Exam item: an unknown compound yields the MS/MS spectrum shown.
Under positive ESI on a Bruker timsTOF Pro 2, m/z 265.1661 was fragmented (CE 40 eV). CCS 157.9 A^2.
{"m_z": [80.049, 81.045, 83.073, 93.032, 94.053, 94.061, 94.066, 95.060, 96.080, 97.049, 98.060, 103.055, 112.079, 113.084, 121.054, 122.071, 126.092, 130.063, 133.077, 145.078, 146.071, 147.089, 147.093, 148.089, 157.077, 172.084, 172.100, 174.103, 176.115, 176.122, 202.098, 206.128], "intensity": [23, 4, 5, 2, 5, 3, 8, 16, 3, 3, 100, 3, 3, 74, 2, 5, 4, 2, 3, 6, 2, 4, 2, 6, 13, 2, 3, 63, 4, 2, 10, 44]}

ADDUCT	[M+H]+
FORMULA	C13H20N4O2
SMILES	CNC(=O)C1(COC)CCCN1Cc1ncccn1
NAME	2-(methoxymethyl)-N-methyl-1-[(pyrimidin-2-yl)methyl]pyrrolidine-2-carboxamide
